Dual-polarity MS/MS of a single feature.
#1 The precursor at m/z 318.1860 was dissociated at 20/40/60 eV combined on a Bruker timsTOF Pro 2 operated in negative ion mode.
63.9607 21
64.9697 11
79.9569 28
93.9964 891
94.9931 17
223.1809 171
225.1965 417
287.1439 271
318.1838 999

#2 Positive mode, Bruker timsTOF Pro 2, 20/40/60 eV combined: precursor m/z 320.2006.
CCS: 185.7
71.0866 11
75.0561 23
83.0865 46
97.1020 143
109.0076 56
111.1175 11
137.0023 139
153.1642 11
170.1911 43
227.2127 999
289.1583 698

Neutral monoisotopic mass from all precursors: 319.1933 from 318.1860 as [M-H]-; 319.1933 from 320.2006 as [M+H]+.
State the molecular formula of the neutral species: C14H29N3O3S
Interpreted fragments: from the [M+H]+ precursor, 289.1583 C13H25N2O3S+; 227.2127 C13H27N2O+; 170.1911 C11H24N+; 97.1020 C7H13+; 83.0865 C6H11+
Tentative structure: CCC(C)(C)C1CCC(NC(=O)CNS(=O)(=O)NC)CC1
